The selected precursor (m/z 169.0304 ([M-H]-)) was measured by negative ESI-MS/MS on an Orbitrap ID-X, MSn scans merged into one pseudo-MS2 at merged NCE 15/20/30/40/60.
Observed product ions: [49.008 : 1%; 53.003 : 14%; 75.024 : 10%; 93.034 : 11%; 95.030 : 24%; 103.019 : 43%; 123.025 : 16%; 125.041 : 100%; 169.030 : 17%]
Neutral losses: CO2 (carbon dioxide) to 125.041. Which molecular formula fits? C8H7FO3. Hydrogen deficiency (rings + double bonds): 5. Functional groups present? carboxylic acid; alcohol; benzene ring; aryl fluoride. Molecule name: 4-Fluoromandelic acid. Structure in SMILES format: O=C(O)C(O)c1ccc(F)cc1.
